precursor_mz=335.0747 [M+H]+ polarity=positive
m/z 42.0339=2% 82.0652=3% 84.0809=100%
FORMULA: C16H19BrN2O
FRAGMENTS: 84.0809 C5H10N+
RDBE: 8
SMILES: CC(=O)n1cc(CC2CCCN2C)c2cc(Br)ccc21
INSTRUMENT: Orbitrap ID-X
COLLISION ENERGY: NCE 60%
